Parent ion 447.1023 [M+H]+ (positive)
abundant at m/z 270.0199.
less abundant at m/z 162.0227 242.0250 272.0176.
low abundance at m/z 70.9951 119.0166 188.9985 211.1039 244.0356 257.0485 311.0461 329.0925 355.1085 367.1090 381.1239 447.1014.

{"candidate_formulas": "C21H19FN2O6S (+0.5 ppm), C19H21F3N2O3S2 (+1.0 ppm), C14H16F6N6O2S (-2.1 ppm), C17H13ClF2N10O (+4.4 ppm); 349 CHNOPSFCl formulas within 10 ppm", "formula": "C19H21F3N2O3S2", "precursor_ion": "C19H22F3N2O3S2+", "fragments": "355.1085 C17H18F3N2OS+, 329.0925 C15H16F3N2OS+, 270.0199 C12H7F3NOS+, 162.0227 C5H8NO3S+", "smiles": "CCCN(C(=O)c1sc(-c2ccc(C(F)(F)F)cc2)nc1C)C1CCS(=O)(=O)C1", "instrument": "Bruker timsTOF Pro 2", "collision_energy": "40 eV", "ccs": "205.7"}
